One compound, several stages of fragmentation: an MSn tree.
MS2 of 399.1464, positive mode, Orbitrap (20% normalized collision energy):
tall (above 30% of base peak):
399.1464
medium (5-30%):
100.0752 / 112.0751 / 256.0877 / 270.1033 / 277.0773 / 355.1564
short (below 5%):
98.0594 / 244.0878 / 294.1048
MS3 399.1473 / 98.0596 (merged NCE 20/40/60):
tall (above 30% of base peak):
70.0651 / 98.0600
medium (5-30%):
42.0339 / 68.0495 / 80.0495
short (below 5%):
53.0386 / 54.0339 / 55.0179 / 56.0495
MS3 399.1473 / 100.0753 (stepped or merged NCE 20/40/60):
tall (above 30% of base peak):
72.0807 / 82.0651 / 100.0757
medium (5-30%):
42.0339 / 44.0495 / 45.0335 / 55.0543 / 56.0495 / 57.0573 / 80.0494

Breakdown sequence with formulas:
C20H20FN4O4+, minus C15H12FN3O3 gives C5H8NO+
C20H20FN4O4+, minus C15H10FN3O3 gives C5H10NO+
Question: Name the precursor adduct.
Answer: [M+H]+
Question: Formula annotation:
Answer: C20H19FN4O4
Question: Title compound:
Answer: Finafloxacin
Question: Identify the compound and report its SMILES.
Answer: N#Cc1c(N2CC3NCCOC3C2)c(F)cc2c(=O)c(C(=O)O)cn(C3CC3)c12
